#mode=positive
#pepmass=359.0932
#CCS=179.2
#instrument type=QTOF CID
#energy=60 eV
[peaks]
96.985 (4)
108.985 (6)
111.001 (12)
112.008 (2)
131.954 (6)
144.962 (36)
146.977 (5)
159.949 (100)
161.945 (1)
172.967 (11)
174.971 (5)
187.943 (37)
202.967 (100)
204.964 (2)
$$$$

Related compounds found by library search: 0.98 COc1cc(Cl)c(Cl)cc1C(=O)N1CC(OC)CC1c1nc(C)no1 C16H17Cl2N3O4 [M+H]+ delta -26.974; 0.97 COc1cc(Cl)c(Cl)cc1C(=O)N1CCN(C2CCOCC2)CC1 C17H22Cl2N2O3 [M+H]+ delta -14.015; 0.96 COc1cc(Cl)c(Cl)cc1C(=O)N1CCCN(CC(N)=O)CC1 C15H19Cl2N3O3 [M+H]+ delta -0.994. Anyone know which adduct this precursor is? [M+H]+. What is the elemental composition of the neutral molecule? C16H20Cl2N2O3. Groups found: amide, methoxy, tertiary amine, benzene ring, morpholine, pyrrolidine, aryl chloride. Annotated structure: COc1cc(Cl)c(Cl)cc1C(=O)N1CCC(N2CCOCC2)C1. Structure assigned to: 4-[1-(4,5-dichloro-2-methoxybenzoyl)pyrrolidin-3-yl]morpholine.
